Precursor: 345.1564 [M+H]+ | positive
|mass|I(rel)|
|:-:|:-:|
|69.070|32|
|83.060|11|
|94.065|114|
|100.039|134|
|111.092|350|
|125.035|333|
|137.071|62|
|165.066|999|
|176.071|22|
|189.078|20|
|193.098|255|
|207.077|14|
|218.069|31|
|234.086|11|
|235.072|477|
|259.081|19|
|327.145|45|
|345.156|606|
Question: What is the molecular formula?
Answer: C17H20N4O4
Question: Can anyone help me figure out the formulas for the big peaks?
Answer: 327.145 C17H19N4O3+, 193.098 C10H13N2O2+, 165.066 C8H9N2O2+, 137.071 C7H9N2O+, 125.035 C5H5N2O2+, 111.092 C6H11N2+, 94.065 C6H8N+, 69.070 C5H9+
Question: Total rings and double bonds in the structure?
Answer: 10
Question: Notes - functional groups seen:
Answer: amide; nitro; benzene ring
Question: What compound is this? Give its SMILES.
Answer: Cc1ccc([N+](=O)[O-])cc1NC(=O)CCc1nc(C2CCCC2)no1
Question: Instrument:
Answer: Bruker timsTOF Pro 2
Question: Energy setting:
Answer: 20 eV
Question: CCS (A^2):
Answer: 187.0
